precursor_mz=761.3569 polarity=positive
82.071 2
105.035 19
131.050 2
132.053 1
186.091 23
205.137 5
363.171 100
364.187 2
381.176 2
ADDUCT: [2M+H]+
FORMULA: C22H24N2O4
PRECURSOR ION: C44H49N4O8+
GROUPS: carboxylic acid, amide, benzene ring, piperidine
SMILES: O=C(CCc1ccc(C(=O)O)cc1)NC1CCN(C(=O)c2ccccc2)CC1
NAME: 4-{2-[(1-benzoylpiperidin-4-yl)carbamoyl]ethyl}benzoic acid
INSTRUMENT: Bruker timsTOF Pro 2
COLLISION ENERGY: 60 eV
CCS: 265.0
